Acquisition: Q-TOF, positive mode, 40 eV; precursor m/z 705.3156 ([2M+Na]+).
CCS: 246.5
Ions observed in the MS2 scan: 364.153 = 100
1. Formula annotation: C20H23NO4
2. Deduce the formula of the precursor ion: C40H46N2NaO8+
3. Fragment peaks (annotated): 364.153 C20H23NNaO4+
